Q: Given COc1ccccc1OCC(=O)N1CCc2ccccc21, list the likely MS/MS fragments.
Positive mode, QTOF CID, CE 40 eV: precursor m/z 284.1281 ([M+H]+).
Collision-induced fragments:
major, 30-100% at m/z 118.0657 [C8H8N+] / 119.0733 [C8H9N+] / 132.0813 [C9H10N+].
moderate, 5-30% at m/z 91.0544 [C7H7+] / 117.0578 [C8H7N+] / 122.0368 [C7H6O2+] / 137.0607 [C8H9O2+] / 161.0842 [C10H11NO+].
minor, 0-5% at m/z 77.0390 [C6H5+] / 105.0701 [C8H9+] / 109.0650 [C7H9O+] / 121.0294 [C7H5O2+] / 128.0494 [C9H6N+] / 146.0609 [C9H8NO+] / 160.0766 [C10H10NO+].
CCS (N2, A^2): 164.1
